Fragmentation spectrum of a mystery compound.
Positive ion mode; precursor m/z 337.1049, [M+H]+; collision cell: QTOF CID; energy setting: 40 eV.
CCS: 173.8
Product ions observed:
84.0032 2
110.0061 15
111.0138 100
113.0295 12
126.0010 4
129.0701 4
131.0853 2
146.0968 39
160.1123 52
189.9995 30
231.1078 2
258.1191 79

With [M+H]+ as the ion type, we get M = 337.1049 - 1.0073 = 336.0976.
92 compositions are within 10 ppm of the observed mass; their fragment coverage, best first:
C16H20N2O2S2 +3.0 ppm, 99%
C11H15F3N6OS -1.2 ppm, 77%
C13H21FN2O3S2 -0.4 ppm, 75%
C14H14F2N6S +2.2 ppm, 75%
Since C16H20N2O2S2 explains more fragment intensity than any rival, it was chosen (+3.0 ppm, RDBE 8).
Given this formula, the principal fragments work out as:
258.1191 C15H18N2S+, loss of CH3O2S
189.9995 C6H8NO2S2+, loss of C10H13N
160.1123 C11H14N+, loss of C5H7NO2S2
146.0968 C10H12N+, loss of C6H9NO2S2
111.0138 C5H5NS+, loss of C11H16NO2S
Our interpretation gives 3-{[2-(methanesulfonylmethyl)-1,3-thiazol-4-yl]methyl}-2,3,4,5-tetrahydro-1H-3-benzazepine (C16H20N2O2S2): CS(=O)(=O)Cc1nc(CN2CCc3ccccc3CC2)cs1
